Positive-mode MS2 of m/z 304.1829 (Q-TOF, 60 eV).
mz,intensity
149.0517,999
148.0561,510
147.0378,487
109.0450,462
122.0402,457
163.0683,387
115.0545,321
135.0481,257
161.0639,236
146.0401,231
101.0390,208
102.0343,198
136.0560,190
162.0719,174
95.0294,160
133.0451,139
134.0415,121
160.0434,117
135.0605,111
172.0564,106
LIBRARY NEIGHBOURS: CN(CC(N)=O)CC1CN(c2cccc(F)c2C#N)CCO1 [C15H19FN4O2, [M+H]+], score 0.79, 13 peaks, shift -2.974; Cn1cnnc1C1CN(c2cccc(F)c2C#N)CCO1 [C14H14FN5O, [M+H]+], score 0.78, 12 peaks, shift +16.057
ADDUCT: [M+H]+
FORMULA: C17H22FN3O
FRAGMENTS: 163.0683 C9H8FN2+; 149.0517 C8H6FN2+; 148.0561 C9H7FN+; 122.0402 C7H5FN+; 109.0450 C7H6F+
SMILES: c1(N2CCOC(CN(C)CC3CC3)C2)cccc(F)c1C#N
